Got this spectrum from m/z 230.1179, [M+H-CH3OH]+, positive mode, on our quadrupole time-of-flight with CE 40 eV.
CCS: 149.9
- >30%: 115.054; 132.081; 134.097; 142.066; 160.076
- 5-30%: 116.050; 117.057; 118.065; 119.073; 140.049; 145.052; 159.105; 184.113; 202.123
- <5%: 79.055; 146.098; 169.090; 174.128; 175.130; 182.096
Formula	C15H19NO3
Smiles	COC(=O)CCCC(=O)N1CCc2c(C)cccc21
